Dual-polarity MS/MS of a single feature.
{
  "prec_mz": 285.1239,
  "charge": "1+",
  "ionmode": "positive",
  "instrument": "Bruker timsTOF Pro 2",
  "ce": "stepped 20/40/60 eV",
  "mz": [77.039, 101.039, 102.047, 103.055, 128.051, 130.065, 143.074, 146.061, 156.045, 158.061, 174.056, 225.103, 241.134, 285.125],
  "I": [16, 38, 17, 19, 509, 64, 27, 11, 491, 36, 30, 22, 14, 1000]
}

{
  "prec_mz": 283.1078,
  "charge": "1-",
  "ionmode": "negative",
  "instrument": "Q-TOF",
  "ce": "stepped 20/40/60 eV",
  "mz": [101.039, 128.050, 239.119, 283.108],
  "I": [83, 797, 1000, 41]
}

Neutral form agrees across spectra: 284.1166 from 285.1239 as [M+H]+, 284.1151 from 283.1078 as [M-H]-.
Question: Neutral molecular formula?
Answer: C16H16N2O3
Question: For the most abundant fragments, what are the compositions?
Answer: from the [M+H]+ precursor, 158.061 C10H8NO+, 156.045 C10H6NO+, 130.065 C9H8N+, 128.051 C9H6N+
Question: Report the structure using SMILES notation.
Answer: O=C(O)CC1CCCN1C(=O)c1cncc2ccccc12
